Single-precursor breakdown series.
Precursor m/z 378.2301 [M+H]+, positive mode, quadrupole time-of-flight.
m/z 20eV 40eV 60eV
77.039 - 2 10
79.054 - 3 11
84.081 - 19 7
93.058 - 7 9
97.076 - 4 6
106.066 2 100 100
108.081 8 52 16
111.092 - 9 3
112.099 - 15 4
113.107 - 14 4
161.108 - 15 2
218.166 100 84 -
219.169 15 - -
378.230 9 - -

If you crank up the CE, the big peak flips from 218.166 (C13H20N3+) to 106.066 (C7H8N+).
- Can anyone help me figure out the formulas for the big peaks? 218.166 C13H20N3+; 161.108 C10H13N2+; 113.107 C6H13N2+; 112.099 C6H12N2+; 108.081 C7H10N+; 106.066 C7H8N+; 84.081 C5H10N+; 79.054 C6H7+
- Which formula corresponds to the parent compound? C22H27N5O
- What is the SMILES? Cc1ccc(-c2noc(C(C)N3CCN(Cc4cccnc4C)CC3)n2)cc1
